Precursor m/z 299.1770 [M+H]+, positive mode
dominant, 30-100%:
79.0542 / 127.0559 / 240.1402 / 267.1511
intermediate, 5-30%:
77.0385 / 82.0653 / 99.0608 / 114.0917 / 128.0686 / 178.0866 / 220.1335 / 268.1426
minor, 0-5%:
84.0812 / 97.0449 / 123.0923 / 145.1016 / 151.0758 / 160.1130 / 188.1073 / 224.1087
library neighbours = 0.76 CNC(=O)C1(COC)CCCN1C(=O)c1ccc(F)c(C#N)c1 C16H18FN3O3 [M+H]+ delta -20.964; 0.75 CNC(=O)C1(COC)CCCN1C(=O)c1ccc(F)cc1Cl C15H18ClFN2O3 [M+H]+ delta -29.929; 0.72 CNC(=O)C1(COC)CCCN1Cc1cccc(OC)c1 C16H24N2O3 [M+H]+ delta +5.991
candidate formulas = C8H23FN8OS (-0.8 ppm), C15H23FN2O3 (+1.5 ppm), C12H28Cl2N4 (+2.1 ppm); 25 CHNOPSFCl formulas within 10 ppm
formula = C15H23FN2O3
smiles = CNC(=O)C1(COC)CCCN1C(=O)C(F)=C1CCCC1
instrument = Bruker timsTOF Pro 2
collision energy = 20/40/60 eV combined
ccs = 167.9
